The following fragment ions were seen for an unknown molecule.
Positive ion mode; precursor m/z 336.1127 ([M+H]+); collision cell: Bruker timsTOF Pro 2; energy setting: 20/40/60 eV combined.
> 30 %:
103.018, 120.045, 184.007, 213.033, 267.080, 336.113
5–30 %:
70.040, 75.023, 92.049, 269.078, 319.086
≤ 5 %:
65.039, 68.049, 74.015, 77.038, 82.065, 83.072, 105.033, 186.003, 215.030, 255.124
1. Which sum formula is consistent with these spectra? C14H17N5O3S
2. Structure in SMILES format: NC(=O)c1ccc(S(=O)(=O)N2CCC(n3cncn3)CC2)cc1
